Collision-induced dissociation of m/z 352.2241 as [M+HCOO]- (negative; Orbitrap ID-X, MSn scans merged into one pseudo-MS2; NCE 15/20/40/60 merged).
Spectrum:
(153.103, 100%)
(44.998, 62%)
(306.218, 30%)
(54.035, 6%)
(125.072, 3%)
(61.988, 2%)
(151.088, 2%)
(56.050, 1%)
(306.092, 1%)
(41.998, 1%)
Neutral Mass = 307.2260
Precursor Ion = C18H30N3O4-
Fragments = 306.218 C17H28N3O2-, 153.103 C8H13N2O-, 54.035 C3H4N-
Neutral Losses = CH2O2 (formic acid from the adduct) to 306.218
Formula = C17H29N3O2
Rdbe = 5
Groups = amide, urea, pyrrolidine
Smiles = CC(NC(=O)N1CCCC1C(=O)NC1CC1)C1CCCCC1
